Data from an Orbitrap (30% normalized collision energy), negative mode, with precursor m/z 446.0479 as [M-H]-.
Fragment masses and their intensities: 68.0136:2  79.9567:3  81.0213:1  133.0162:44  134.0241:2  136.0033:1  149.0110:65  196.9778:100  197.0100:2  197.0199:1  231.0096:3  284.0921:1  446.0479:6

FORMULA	C19H17N3O6S2
SMILES	[nH]1c(=O)oc2cc(S(=O)(=O)N(Cc3ccc(OC)cc3OC)c3nccs3)ccc12
